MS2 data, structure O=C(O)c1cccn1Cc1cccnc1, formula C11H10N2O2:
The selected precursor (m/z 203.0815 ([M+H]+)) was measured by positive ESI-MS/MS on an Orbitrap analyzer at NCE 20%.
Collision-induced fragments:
92.0493 9 C6H6N+
159.0916 5 C10H11N2+
185.0710 3 C11H9N2O+
203.0814 100 C11H11N2O2+
